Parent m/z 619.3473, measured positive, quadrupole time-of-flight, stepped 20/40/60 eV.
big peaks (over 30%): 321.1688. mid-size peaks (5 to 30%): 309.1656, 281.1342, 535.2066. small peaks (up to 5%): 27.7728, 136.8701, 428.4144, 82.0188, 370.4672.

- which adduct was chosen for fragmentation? [2M+Na]+
- Calculate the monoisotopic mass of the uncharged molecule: 298.1794
- Parent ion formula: C34H44N8NaO2+
- Assign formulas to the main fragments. 321.1688 C17H22N4NaO+
- Which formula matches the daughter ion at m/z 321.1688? C17H22N4NaO+
- what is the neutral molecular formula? C17H22N4O
- Compute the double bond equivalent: 9
- Annotated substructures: amide, benzene ring
- Putative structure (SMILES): Cn1ncnc1CCNC(=O)C1(Cc2ccccc2)CCC1
